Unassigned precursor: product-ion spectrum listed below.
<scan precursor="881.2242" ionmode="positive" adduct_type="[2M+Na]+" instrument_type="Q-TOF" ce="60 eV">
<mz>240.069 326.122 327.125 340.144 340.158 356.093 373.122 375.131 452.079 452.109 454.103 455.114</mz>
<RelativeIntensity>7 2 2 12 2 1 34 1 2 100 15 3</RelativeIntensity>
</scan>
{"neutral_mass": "429.1181", "precursor_ion": "C42H46N6NaO6S4+", "formula": "C21H23N3O3S2", "rdbe": "12", "groups": "amide; aniline nitrogen; sulfonamide; benzene ring; thiazole", "smiles": "CC(C)c1ccc(-c2csc(NC(=O)c3ccccc3N(C)S(C)(=O)=O)n2)cc1", "name": "2-(N-methylmethanesulfonamido)-N-{4-[4-(propan-2-yl)phenyl]-1,3-thiazol-2-yl}benzamide"}
